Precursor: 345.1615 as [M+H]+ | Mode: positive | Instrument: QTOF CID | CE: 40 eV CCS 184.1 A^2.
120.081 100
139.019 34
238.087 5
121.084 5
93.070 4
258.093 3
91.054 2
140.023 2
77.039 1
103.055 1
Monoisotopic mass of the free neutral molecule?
344.1536
What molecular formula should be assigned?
C19H21FN2O3
How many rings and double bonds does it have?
10
Functional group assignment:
amide; phenol; tertiary amine; benzene ring; morpholine; aryl fluoride
Can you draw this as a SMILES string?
Cc1ccc(CN2CCOCC2)cc1NC(=O)c1c(O)cccc1F
